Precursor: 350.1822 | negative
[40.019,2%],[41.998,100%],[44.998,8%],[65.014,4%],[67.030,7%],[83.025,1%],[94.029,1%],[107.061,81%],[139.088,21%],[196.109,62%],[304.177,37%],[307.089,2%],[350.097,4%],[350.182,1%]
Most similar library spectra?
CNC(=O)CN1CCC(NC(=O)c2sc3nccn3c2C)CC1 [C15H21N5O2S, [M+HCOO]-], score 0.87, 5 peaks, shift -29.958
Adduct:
[M+HCOO]-
So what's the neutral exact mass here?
305.1852
Which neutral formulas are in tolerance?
C14H27NO6 (+0.5 ppm), C15H23N5O2 (-3.9 ppm), C13H22F3N5 (+4.2 ppm), C15H28FNO2S (+5.0 ppm); 7 CHNOPSFCl formulas within 5 ppm
Anyone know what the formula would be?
C15H23N5O2
Double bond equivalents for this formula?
7
Elucidated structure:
CNC(=O)CN1CCC(NC(=O)Nc2ccnc(C)c2)CC1
Which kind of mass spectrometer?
Orbitrap ID-X, MSn scans merged into one pseudo-MS2
CE:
stepped or merged NCE 15/20/40/60
